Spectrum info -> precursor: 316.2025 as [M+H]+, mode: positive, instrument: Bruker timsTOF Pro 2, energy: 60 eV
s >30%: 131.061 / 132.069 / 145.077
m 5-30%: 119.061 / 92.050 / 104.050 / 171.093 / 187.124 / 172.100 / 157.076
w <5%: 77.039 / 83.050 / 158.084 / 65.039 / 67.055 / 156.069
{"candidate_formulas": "C10H27ClFN7O (+0.8 ppm), C9H27FN7O2P (+1.4 ppm), C18H25N3O2 (+1.7 ppm), C13H26ClN7 (+4.4 ppm), C11H22FN9O (+6.6 ppm); 18 CHNOPSFCl formulas within 10 ppm", "formula": "C18H25N3O2", "precursor_ion": "C18H26N3O2+", "groups": "amide; benzene ring; imidazole", "name": "N-[1-(1H-1,3-benzodiazol-2-yl)-3-methylbutyl]-5-methyloxolane-3-carboxamide", "smiles": "CC(C)CC(NC(=O)C1COC(C)C1)c1nc2ccccc2[nH]1"}
